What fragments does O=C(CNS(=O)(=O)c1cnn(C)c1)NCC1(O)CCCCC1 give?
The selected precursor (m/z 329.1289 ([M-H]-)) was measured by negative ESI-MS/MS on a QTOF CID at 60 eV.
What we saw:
	77.9661 16.5 NO2S-
	81.0465 100.0 C4H5N2-
	145.0072 12.1 C4H5N2O2S-
	160.0183 2.9 C4H6N3O2S-
